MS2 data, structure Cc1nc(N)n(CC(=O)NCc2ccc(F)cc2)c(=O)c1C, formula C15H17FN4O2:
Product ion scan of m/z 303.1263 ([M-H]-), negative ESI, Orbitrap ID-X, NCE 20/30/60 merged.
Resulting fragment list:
[95.061,100] C5H7N2-
[303.126,64] C15H16FN4O2-
[207.057,18]
[178.062,14] C8H8N3O2-
[152.082,12] C7H10N3O-
[285.115,7] C15H14FN4O-
[55.030,6]
[41.014,6]
[138.067,4] C6H8N3O-
[41.998,3] CNO-
[181.077,3]
[66.034,2]
